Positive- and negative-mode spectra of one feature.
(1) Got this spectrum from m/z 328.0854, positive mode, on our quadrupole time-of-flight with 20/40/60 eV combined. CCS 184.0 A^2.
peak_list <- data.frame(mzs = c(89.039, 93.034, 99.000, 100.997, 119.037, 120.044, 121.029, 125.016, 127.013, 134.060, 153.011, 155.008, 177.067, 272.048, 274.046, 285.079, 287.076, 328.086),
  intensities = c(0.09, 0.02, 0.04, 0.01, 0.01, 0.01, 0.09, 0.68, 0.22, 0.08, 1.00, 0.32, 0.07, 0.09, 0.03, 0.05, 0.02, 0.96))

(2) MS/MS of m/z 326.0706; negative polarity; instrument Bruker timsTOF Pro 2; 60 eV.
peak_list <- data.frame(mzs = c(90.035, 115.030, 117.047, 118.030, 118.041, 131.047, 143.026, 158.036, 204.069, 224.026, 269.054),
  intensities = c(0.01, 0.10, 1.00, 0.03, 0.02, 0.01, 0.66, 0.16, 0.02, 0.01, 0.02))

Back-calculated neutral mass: 327.0781 from 328.0854 as [M+H]+, 327.0779 from 326.0706 as [M-H]-.
formula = C17H14ClN3O2
fragments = from the [M-H]- precursor, 158.036 C8H4N3O-, 143.026 C8H3N2O-, 117.047 C7H5N2-, 115.030 C7H3N2-
smiles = n1nc(-c2ccc(NC(=O)c3cccc(Cl)c3C)cc2)oc1C
